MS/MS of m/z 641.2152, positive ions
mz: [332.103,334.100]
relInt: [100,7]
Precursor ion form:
[2M+Na]+
Neutral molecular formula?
C16H20ClNO3
Instrument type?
Bruker timsTOF Pro 2
Energy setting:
40 eV
Collision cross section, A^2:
242.8
